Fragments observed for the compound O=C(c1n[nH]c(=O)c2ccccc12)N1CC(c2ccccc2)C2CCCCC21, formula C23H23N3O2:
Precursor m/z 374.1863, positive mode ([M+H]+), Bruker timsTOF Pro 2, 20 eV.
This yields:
strong (>30%): 202.062 374.187 185.133
medium (5-30%): 117.071 173.035 190.062 292.108 143.086 129.071
CCS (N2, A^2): 193.7
